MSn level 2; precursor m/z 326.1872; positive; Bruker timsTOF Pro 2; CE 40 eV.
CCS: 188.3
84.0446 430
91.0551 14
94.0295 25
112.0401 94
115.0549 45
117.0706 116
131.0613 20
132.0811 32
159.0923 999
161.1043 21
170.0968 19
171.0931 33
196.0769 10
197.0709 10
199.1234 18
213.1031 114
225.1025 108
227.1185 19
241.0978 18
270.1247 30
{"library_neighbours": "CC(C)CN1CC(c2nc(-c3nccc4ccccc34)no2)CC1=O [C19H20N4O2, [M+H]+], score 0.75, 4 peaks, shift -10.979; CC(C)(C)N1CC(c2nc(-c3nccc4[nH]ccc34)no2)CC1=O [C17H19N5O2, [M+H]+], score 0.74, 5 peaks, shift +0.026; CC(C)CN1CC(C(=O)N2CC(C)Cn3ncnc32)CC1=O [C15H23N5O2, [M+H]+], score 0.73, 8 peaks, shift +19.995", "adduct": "[M+H]+", "neutral_mass": "325.1790", "formula": "C19H23N3O2", "fragments": "225.1025 C14H13N2O+, 213.1031 C13H13N2O+, 171.0931 C11H11N2+, 159.0923 C10H11N2+, 117.0706 C9H9+, 115.0549 C9H7+, 84.0446 C4H6NO+", "smiles": "CC(C)(C)N1CC(c2nc(-c3ccc4c(c3)CCC4)no2)CC1=O"}
